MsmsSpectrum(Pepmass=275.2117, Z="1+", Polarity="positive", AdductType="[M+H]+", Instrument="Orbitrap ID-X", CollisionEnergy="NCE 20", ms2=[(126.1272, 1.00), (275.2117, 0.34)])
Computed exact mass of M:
274.2045
Determine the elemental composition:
C17H26N2O
Write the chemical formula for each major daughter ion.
126.1272 C8H16N+
What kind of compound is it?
Organic acids and derivatives > Carboxylic acids and derivatives > Amino acids, peptides, and analogues
Record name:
Ropivacaine
Tentative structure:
CCCN1CCCCC1C(=O)Nc1c(C)cccc1C
